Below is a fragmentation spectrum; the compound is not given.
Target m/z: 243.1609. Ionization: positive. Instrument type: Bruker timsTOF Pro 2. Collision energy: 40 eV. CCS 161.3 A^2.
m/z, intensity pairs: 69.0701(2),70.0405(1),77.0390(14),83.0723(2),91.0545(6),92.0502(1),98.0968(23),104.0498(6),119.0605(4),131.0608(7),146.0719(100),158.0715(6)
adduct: [M+H-CH3OH]+
formula: C15H22N4O
groups: methoxy; secondary amine; benzene ring
smiles: CCC(C)(CNCc1nncn1-c1ccccc1)OC
